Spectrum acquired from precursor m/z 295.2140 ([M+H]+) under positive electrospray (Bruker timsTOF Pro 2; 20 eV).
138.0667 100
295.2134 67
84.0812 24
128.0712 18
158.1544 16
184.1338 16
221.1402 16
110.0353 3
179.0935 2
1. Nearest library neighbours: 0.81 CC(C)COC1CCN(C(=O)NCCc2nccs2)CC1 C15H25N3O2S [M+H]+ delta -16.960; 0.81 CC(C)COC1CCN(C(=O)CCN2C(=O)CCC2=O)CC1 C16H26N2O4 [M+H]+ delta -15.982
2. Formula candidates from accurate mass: C15H26N4O2 (+3.9 ppm), C14H30O6 (+8.4 ppm), C8H23FN10O (+9.1 ppm); 11 CHNOPSFCl formulas within 10 ppm
3. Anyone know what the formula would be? C15H26N4O2
4. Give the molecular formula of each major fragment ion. 184.1338 C10H18NO2+; 158.1544 C9H20NO+; 138.0667 C6H8N3O+; 128.0712 C6H10NO2+; 84.0812 C5H10N+
5. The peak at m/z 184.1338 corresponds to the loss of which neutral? C5H9N3
6. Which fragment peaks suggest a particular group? 84.0812 = tetrahydropyridinium (piperidine type)
7. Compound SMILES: CCn1cc(NC(=O)N2CCC(OCC(C)C)CC2)cn1
